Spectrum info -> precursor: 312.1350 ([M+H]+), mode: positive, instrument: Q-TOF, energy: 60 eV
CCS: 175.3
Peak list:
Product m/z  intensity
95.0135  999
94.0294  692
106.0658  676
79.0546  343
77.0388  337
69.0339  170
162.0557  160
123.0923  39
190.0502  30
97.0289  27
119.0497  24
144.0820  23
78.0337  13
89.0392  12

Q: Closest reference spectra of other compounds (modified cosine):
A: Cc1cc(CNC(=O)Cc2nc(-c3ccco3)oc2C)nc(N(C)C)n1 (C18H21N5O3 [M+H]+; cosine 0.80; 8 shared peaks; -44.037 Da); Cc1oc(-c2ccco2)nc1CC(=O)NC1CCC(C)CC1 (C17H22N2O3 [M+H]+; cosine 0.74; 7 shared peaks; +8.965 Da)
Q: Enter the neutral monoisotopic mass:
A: 311.1270
Q: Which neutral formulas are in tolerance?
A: C17H17N3O3 (+2.4 ppm), C16H22ClNO3 (-3.5 ppm), C13H21F3NO2P (+4.9 ppm), C14H21N3O3S (-8.5 ppm); 36 CHNOPSFCl formulas within 10 ppm
Q: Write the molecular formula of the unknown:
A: C17H17N3O3
Q: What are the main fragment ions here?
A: 190.0502 C10H8NO3+, 162.0557 C9H8NO2+, 123.0923 C7H11N2+, 106.0658 C7H8N+, 94.0294 C5H4NO+, 77.0388 C6H5+, 69.0339 C4H5O+
Q: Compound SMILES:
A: Cc1cccc(CNC(=O)Cc2nc(-c3ccco3)oc2C)n1
